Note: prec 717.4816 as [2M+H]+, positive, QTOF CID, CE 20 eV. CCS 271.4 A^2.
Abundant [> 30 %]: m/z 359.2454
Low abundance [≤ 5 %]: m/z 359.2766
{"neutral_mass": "358.2369", "formula": "C20H30N4O2", "fragments": "359.2454 C20H31N4O2+"}
